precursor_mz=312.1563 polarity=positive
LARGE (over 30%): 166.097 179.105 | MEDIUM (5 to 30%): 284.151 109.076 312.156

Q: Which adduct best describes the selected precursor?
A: [M+H]+
Q: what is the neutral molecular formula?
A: C15H17N7O
Q: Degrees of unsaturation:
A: 11
Q: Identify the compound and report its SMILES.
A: Cc1cc(C)n(CCNC(=O)c2nnn(-c3ccccc3)n2)n1
Q: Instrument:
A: Orbitrap ID-X
Q: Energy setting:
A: 20% (normalized)
